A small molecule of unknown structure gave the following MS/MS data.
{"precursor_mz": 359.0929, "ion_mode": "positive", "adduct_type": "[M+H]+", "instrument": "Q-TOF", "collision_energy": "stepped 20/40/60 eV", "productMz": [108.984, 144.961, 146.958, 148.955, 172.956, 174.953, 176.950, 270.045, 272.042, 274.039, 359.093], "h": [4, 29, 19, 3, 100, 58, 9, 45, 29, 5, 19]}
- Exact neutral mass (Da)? 358.0851
- formula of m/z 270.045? C13H14Cl2NO+
- Loss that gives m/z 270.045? C3H7NO2
- Top-ranked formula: C16H20Cl2N2O3
- Notes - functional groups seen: carboxylic acid, amide, tertiary amine, benzene ring, aryl chloride
- Resolved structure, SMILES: CN(CC(=O)O)C1CCCN(C(=O)c2ccc(Cl)c(Cl)c2)CC1
